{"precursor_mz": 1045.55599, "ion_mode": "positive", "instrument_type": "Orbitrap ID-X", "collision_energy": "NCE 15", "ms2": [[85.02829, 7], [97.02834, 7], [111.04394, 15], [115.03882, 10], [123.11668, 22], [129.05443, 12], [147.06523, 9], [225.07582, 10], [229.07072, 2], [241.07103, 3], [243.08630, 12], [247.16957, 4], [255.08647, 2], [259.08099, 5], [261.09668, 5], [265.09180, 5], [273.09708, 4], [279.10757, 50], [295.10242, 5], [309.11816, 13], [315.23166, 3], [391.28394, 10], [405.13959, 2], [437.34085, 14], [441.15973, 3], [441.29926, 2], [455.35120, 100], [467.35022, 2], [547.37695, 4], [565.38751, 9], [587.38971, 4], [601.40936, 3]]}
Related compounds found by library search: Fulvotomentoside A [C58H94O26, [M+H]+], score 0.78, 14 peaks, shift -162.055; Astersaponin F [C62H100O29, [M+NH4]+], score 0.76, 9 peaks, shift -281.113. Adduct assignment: [M+H]+. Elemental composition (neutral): C52H84O21. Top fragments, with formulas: 455.35120 C30H47O3+, 279.10757 C11H19O8+, 111.04394 C6H7O2+. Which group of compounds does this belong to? Lipids and lipid-like molecules > Prenol lipids. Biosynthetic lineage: Terpenoids; Triterpenoids; Dammarane and Protostane triterpenoids. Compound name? Jujuboside B. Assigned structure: CC(C)=CC1CC(C)(O)C2C3CCC4C5(C)CCC(OC6OCC(O)C(OC7OC(CO)C(O)C(O)C7OC7OCC(O)C(O)C7O)C6OC6OC(C)C(O)C(O)C6O)C(C)(C)C5CCC4(C)C34COC2(C4)O1. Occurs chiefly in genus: Ziziphus.
